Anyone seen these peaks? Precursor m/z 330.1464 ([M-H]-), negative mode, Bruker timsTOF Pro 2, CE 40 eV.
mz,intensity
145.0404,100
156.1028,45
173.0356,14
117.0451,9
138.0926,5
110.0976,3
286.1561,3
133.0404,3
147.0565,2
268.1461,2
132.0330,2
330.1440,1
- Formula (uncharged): C17H21N3O4
- What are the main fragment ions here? 286.1561 C16H20N3O2-; 173.0356 C9H5N2O2-; 156.1028 C8H14NO2-; 145.0404 C8H5N2O-; 138.0926 C8H12NO-; 133.0404 C7H5N2O-; 117.0451 C7H5N2-; 110.0976 C7H12N-
- Groups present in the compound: carboxylic acid, amide, benzene ring, piperidine, imidazole
- Chemical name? 3-{1-[2-(2-oxo-2,3-dihydro-1H-1,3-benzodiazol-1-yl)acetyl]piperidin-2-yl}propanoic acid
- SMILES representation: O=C(O)CCC1CCCCN1C(=O)Cn1c(=O)[nH]c2ccccc21
